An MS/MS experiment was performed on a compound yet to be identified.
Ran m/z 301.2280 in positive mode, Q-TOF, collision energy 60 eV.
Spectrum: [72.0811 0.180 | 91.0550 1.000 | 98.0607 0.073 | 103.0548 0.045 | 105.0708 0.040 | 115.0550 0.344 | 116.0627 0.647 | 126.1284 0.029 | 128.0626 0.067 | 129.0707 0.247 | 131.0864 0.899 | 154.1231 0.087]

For [M+H]+ the neutral molecule weighs 301.2280 - 1.0073 = 300.2207.
Mass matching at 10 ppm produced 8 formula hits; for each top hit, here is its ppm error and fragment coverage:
C19H28N2O +1.9 ppm, 98%
C16H29FN2O2 -1.9 ppm, 8%
C14H28F4N2 +6.2 ppm, 5%
C12H25FN8 +7.0 ppm, 54%
C16H32N2OS -9.4 ppm, 8%
For C19H28N2O, m/z 98.0607 corresponds to C5H8NO+; C12H25FN8 offers no such fragment.
Preferred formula C19H28N2O -- +1.9 ppm, RDBE 7, strongest fragment support.
Fragment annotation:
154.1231 C9H16NO+, loss of C10H13N
131.0864 C10H11+, loss of C9H18N2O
129.0707 C10H9+, loss of C9H20N2O
116.0627 C9H8+, loss of C10H21N2O
115.0550 C9H7+, loss of C10H22N2O
91.0550 C7H7+, loss of C12H22N2O; benzyl/tropylium
72.0811 C4H10N+, loss of C15H19NO
The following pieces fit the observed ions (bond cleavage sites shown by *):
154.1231 *CC(C)(C)C(=O)N1CCCC1
131.0864 *C1CCc2cccc(C)c21
129.0707 *C1CCc2cccc(C)c21
116.0627 *c1cccc2c1C(*)CC2
Conclusion: 2,2-dimethyl-3-[(7-methyl-2,3-dihydro-1H-inden-1-yl)amino]-1-(pyrrolidin-1-yl)propan-1-one, C19H28N2O, Cc1cccc2c1C(NCC(C)(C)C(=O)N1CCCC1)CC2.
